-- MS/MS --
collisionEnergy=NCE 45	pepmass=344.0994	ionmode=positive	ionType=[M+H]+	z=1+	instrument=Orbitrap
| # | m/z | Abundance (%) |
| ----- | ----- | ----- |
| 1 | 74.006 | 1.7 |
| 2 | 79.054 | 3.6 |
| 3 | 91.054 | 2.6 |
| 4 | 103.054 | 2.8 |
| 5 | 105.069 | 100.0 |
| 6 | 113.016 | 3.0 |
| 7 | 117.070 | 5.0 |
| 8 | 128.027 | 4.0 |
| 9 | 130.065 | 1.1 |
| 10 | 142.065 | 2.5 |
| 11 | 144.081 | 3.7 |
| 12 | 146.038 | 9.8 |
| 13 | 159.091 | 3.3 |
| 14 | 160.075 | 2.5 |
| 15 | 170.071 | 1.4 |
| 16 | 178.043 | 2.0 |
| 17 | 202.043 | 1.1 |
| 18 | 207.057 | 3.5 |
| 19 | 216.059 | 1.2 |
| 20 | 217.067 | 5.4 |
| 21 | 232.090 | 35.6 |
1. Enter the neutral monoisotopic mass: 343.0925
2. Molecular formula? C16H17N5S2
3. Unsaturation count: 11
4. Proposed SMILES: CSc1nnc(CSc2ncccn2)n1CCc1ccccc1
